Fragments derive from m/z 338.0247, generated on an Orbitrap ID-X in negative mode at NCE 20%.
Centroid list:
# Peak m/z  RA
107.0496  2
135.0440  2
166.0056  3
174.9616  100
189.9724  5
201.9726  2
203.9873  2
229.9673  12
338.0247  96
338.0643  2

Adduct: [M-H]-
Candidate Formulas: C11H12F3N3O2S2 (-1.0 ppm), C10H12Cl2F5N3 (-2.6 ppm), C13H13ClF3NO2S (+3.6 ppm), C15H14ClNO4S (-3.6 ppm); 54 CHNOPSFCl formulas within 5 ppm
Formula: C15H14ClNO4S
Fragments: 229.9673 C8H5ClNO3S-, 189.9724 C6H5ClNO2S-, 174.9616 C6H4ClO2S-
Groups: ester; sulfonamide; benzene ring; aryl chloride
Smiles: O=C(CNS(=O)(=O)c1ccc(Cl)cc1)OCc1ccccc1
Name: benzyl {[(4-chlorophenyl)sulfonyl]amino}acetate
